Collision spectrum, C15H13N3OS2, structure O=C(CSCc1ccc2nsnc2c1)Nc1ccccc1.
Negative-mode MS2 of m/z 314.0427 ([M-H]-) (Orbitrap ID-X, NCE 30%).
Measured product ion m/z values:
Mass           rel_int [%]    Ion
============================================
41.0027        42             C2HO-
41.9980        6              CNO-
92.0499        44             C6H6N-
131.0368       4
134.0603       11             C8H8NO-
137.0171       5              C6H5N2S-
161.0169       31
179.9811       100            C7H4N2S2-
188.0041       10
195.0045       44             C8H7N2S2-
252.0590       16
280.0540       71
314.0410       5              C15H12N3OS2-
